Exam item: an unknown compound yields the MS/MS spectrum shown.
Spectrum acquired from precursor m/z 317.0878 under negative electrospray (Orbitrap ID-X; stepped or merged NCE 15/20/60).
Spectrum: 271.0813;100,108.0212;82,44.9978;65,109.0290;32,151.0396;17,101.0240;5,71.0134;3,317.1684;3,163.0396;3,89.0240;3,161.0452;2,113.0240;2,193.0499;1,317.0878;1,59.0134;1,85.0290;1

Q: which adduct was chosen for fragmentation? [M+HCOO]-
So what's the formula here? C12H16O7
Annotated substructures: phenol, alcohol, glycoside, benzene ring
Propose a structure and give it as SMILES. Oc1ccc(OC2OC(CO)C(O)C(O)C2O)cc1
